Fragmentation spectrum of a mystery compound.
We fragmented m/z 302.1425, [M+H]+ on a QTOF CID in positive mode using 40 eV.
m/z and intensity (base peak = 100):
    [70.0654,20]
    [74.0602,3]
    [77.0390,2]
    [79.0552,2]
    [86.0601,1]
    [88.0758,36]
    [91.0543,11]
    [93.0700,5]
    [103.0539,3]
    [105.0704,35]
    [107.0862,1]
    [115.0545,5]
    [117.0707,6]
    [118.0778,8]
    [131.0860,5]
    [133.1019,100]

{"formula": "C14H23NO4S", "smiles": "OCCN(CCO)S(=O)(=O)c1c(C)c(C)cc(C)c1C"}
